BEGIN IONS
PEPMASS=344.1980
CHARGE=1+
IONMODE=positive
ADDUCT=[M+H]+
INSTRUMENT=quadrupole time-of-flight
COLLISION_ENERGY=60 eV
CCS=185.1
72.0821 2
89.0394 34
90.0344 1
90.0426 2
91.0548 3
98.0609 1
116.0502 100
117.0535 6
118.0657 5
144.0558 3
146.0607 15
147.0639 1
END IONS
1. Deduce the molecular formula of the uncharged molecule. C19H25N3O3
2. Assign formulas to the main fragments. 146.0607 C9H8NO+; 118.0657 C8H8N+; 116.0502 C8H6N+; 91.0548 C7H7+; 89.0394 C7H5+
3. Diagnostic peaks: 91.0548 = benzyl/tropylium
4. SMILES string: COc1ccc(C#N)cc1CN1CCCC(O)(C(=O)N2CCCC2)C1
5. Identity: 3-{[3-hydroxy-3-(pyrrolidine-1-carbonyl)piperidin-1-yl]methyl}-4-methoxybenzonitrile
